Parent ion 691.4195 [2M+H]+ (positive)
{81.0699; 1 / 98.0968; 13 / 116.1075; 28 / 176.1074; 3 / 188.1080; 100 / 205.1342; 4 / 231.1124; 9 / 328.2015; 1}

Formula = C19H27N3O3
Precursor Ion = C38H55N6O6+
Fragments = 231.1124 C13H15N2O2+; 205.1342 C12H17N2O+; 188.1080 C12H14NO+; 116.1075 C6H14NO+; 98.0968 C6H12N+
Smiles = O=C(NCc1ccc(N2CCCCC2=O)cc1)NC1CCCCC1O
Instrument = Bruker timsTOF Pro 2
Collision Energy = 60 eV
Ccs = 258.1
